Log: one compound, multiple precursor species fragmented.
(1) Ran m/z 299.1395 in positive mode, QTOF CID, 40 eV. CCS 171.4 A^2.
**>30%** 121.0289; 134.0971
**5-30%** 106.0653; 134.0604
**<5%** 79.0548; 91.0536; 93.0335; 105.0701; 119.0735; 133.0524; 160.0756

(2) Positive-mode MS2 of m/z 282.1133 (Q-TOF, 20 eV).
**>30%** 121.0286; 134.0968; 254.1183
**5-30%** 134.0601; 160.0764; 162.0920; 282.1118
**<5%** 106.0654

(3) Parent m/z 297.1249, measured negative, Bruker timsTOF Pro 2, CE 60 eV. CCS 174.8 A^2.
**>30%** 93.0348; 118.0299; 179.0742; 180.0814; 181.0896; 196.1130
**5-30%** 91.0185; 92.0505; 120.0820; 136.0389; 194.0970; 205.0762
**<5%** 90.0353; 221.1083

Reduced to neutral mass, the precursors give 298.1322 from 299.1395 as [M+H]+; 298.1326 from 282.1133 as [M+H-NH3]+; 298.1322 from 297.1249 as [M-H]-.
formula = C17H18N2O3
fragments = from the [M-H]- precursor, 181.0896 C13H11N-; 180.0814 C13H10N-; 179.0742 C13H9N-; 118.0299 C7H4NO-; 93.0348 C6H5O-
name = 2-{[(3-ethylphenyl)carbamoyl]methoxy}benzamide
smiles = CCc1cccc(NC(=O)COc2ccccc2C(N)=O)c1
